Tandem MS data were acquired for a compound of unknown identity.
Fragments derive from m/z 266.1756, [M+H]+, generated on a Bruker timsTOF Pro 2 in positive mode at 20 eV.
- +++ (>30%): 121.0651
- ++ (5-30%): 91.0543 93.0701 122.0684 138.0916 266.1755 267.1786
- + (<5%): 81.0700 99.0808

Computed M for [M+H]+: 266.1756 - 1.0073 = 265.1683
Formula: C15H23NO3, +2.0 ppm, RDBE 5 (one of 8 candidates at 10 ppm).
Fragment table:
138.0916 C8H12NO+, loss of C7H12O2
121.0651 C8H9O+, loss of C7H15NO2
93.0701 C7H9+, loss of C8H15NO3
91.0543 C7H7+, loss of C8H17NO3; benzyl/tropylium
Which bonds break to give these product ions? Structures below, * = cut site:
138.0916 *NCc1ccccc1OC
121.0651 *Cc1ccccc1OC
93.0701 *Cc1ccccc1*
91.0543 *Cc1ccccc1*
Taken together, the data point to c1(OC)ccccc1CNC1(CCO)CCOCC1 (C15H23NO3).
